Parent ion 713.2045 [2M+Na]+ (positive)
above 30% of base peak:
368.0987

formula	C18H14F3N3O
precursor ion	C36H28F6N6NaO2+
fragments	368.0987 C18H14F3N3NaO+
rdbe	12
instrument	Bruker timsTOF Pro 2
collision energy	40 eV
ccs	246.2
